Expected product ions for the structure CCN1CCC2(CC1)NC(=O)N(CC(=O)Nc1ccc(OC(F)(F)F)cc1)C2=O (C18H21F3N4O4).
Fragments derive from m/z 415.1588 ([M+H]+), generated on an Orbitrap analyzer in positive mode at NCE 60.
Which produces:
58.065 16 C3H8N+
84.080 2 C5H10N+
110.060 12 C6H8NO+
110.096 3 C7H12N+
125.071 8 C6H9N2O+
126.091 3 C7H12NO+
136.075 2 C8H10NO+
153.102 100 C8H13N2O+
167.118 2 C9H15N2O+
181.097 2 C9H13N2O2+
182.128 25 C9H16N3O+
210.124 14 C10H16N3O2+
